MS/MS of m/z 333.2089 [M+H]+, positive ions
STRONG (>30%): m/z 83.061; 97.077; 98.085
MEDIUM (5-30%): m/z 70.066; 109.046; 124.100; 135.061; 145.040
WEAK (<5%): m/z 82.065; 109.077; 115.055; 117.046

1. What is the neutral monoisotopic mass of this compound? 332.2012
2. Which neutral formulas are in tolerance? C18H25FN4O (+1.2 ppm), C17H32O4S (-1.5 ppm), C18H28N4S (-5.6 ppm), C20H28O4 (+8.6 ppm); 23 CHNOPSFCl formulas within 10 ppm
3. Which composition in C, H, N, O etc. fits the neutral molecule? C18H25FN4O
4. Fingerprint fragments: 109.046 = fluorobenzyl
5. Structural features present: alcohol; tertiary amine; benzene ring; piperazine; imidazole; aryl fluoride
6. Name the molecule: 1-(4-fluorophenyl)-3-[4-methyl-3-(1-methyl-1H-imidazol-2-yl)piperazin-1-yl]propan-2-ol
7. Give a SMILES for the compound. CN1CCN(CC(O)Cc2ccc(F)cc2)CC1c1nccn1C
8. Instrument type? Bruker timsTOF Pro 2
9. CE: 60 eV
10. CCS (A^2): 180.0
